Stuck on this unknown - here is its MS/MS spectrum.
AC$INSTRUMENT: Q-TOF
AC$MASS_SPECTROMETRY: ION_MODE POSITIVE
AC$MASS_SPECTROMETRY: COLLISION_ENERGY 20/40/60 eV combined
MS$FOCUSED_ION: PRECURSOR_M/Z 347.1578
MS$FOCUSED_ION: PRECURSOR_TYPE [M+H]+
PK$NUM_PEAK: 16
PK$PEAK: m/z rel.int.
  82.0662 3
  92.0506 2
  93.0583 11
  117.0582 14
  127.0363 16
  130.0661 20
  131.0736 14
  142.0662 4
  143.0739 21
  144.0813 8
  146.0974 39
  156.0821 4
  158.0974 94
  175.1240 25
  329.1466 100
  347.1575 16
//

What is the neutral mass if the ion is [M+H]+? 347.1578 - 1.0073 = 346.1505 Da.
Accurate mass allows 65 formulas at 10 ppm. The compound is C19H20F2N2O2 (+3.6 ppm, 10 rings plus double bonds).
Fragment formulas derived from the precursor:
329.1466 C19H19F2N2O+, loss of water (H2O)
144.0813 C10H10N+, loss of C9H11F2NO2
127.0363 C7H5F2+, loss of C12H16N2O2
Proposed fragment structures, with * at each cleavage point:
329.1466 *C1(Cc2ccccn2)CCN(C(=O)Cc2ccc(F)c(F)c2)CC1
127.0363 *Cc1ccc(F)c(F)c1
We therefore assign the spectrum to O=C(Cc1ccc(F)c(F)c1)N1CCC(O)(Cc2ccccn2)CC1, a compound of formula C19H20F2N2O2.
